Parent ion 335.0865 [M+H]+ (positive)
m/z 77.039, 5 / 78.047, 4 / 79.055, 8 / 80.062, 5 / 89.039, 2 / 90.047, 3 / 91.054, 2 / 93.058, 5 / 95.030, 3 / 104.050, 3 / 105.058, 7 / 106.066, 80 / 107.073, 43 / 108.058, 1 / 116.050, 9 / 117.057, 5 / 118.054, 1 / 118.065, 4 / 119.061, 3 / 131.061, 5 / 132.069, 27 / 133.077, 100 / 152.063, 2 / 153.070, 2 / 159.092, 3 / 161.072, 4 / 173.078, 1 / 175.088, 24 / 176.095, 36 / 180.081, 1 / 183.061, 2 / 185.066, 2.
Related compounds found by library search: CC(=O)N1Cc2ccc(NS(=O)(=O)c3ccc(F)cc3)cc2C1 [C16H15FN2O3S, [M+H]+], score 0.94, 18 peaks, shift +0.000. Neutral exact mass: 334.0787. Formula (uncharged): C16H15FN2O3S. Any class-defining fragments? 77.039 = phenyl. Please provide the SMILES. CC(=O)N1Cc2ccc(NS(=O)(=O)c3ccccc3F)cc2C1. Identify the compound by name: N-(2-acetyl-2,3-dihydro-1H-isoindol-5-yl)-2-fluorobenzene-1-sulfonamide. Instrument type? Bruker timsTOF Pro 2. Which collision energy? 60 eV. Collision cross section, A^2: 183.1.
